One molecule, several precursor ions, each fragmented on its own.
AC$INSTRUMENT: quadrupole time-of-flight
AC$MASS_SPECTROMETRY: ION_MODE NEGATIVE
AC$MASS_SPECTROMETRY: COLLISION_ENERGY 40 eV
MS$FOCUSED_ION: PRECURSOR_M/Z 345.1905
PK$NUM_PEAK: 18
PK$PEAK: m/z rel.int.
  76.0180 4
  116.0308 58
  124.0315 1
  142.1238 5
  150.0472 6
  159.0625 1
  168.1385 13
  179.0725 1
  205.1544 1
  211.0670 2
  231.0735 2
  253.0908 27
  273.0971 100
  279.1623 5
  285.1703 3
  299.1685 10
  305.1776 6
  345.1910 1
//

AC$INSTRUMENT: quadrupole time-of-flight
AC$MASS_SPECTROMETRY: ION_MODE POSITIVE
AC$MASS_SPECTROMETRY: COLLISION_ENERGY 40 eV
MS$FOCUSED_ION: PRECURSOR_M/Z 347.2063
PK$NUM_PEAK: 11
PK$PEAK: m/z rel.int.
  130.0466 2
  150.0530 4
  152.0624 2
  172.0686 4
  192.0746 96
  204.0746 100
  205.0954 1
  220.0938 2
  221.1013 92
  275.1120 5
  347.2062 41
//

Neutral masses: 346.1978 from 345.1905 as [M-H]-; 346.1990 from 347.2063 as [M+H]+.
Formula: C16H25F3N4O. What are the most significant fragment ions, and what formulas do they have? from the [M-H]- precursor, 305.1776 C16H22FN4O-; 299.1685 C14H21F2N4O-; 273.0971 C11H12F3N4O-; 253.0908 C11H11F2N4O-; 150.0472 C7H5FN3-. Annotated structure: CCCC(CCC)C(=O)NCc1nnc2n1CCC(C(F)(F)F)C2.
